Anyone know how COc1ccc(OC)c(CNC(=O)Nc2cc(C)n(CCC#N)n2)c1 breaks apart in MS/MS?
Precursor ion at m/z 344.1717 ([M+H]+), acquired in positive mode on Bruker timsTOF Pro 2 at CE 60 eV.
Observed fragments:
> 30 %: 77.039 [C6H5+]; 91.055 [C7H7+]; 121.065 [C8H9O+]. 5–30 %: 78.046 [C6H6+]; 106.042 [C5H4N3+]; 108.057 [C5H6N3+]; 123.081 [C8H11O+]. ≤ 5 %: 151.076 [C9H11O2+].
